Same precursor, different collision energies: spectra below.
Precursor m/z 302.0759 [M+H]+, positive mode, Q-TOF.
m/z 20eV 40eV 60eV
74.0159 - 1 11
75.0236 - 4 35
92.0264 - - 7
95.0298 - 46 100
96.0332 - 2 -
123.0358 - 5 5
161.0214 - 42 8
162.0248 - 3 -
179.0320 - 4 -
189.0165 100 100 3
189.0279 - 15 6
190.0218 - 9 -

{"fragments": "189.0165 C8H4F3O2+; 161.0214 C7H4F3O+", "formula": "C12H10F3N3O3", "smiles": "c1(OC(F)(F)F)cccc(C(=O)NCc2nc(C)no2)c1", "name": "N-[(3-methyl-1,2,4-oxadiazol-5-yl)methyl]-3-(trifluoromethoxy)benzamide"}
